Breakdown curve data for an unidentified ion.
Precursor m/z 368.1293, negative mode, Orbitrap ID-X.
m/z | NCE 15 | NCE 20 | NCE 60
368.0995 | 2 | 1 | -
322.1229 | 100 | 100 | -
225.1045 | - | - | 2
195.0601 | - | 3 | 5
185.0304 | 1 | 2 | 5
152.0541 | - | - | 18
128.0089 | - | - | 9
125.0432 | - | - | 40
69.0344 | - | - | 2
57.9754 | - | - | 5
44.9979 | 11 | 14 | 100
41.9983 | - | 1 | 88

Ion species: [M+HCOO]-. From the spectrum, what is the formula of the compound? C15H21N3O3S. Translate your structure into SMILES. NC(=O)C1(O)CCN(C(=O)c2scnc2C2CCCC2)CC1.
